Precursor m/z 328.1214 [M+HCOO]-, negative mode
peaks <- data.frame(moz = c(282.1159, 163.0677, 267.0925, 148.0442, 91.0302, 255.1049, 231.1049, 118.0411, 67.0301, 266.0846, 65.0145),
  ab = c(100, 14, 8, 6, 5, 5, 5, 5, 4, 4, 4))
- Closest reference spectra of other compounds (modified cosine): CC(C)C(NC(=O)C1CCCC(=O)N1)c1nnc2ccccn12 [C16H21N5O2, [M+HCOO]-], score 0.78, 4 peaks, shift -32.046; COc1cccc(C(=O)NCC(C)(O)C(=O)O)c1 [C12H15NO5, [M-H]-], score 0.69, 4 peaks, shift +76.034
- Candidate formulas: C15H14FN5 (-0.4 ppm), C9H22ClN5OS (-0.6 ppm), C14H18FNO4 (+4.3 ppm); 10 CHNOPSFCl formulas within 5 ppm
- Which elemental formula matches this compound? C15H14FN5
- Top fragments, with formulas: 282.1159 C15H13FN5-, 266.0846 C14H9FN5-, 67.0301 C3H3N2-
- Predicted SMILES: CCc1cc(Nc2cc(-n3ccnc3)ncn2)ccc1F
- Instrument: Orbitrap ID-X, MSn scans merged into one pseudo-MS2
- Energy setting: NCE 20/30/40/60 merged
